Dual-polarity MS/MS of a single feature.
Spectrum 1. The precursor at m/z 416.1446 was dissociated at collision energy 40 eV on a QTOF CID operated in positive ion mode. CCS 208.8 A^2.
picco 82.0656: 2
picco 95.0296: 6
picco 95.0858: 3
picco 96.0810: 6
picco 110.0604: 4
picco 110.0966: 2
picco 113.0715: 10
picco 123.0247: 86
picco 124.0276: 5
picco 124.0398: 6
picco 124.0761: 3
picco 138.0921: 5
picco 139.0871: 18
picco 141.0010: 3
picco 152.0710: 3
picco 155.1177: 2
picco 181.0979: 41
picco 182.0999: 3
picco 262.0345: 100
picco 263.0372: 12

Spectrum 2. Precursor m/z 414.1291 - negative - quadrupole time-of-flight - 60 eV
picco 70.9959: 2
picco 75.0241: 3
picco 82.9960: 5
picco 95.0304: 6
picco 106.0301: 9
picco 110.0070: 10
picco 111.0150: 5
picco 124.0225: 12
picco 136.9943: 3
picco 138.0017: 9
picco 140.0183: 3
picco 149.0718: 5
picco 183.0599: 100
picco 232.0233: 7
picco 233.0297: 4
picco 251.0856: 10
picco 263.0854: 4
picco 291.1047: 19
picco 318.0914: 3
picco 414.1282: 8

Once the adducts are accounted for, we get 415.1373 from 416.1446 as [M+H]+; 415.1364 from 414.1291 as [M-H]-.
Formula	C21H22FN3O3S
Fragments	from the [M+H]+ precursor, 262.0345 C13H9FNO2S+, 139.0871 C7H11N2O+, 123.0247 C7H4FO+, 96.0810 C6H10N+, 95.0296 C6H4F+
Smiles	Cc1cc(NC(=O)c2cccc(F)c2)sc1C(=O)N1CCC2(CC1)CNC(=O)C2
